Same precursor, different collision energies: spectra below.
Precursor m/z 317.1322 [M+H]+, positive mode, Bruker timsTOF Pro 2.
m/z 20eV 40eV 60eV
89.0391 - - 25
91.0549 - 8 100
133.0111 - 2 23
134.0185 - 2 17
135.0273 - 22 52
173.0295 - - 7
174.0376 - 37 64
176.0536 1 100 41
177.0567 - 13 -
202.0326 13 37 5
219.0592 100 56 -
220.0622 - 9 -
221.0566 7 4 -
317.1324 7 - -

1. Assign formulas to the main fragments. 219.0592 C11H11N2OS+; 202.0326 C11H8NOS+; 176.0536 C10H10NS+; 174.0376 C10H8NS+; 89.0391 C7H5+
2. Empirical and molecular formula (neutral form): C17H20N2O2S
3. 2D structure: Cc1nc(-c2cccc(C(=O)NC3(C)CCOCC3)c2)cs1
